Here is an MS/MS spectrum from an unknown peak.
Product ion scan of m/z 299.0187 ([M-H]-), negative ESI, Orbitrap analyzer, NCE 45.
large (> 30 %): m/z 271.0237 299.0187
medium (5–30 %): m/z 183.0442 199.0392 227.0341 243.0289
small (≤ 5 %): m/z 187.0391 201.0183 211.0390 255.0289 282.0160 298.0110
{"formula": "C15H8O7", "smiles": "O=c1oc2cc(O)cc(O)c2c2oc3cc(O)c(O)cc3c12", "name": "Demethylwedelolactone"}
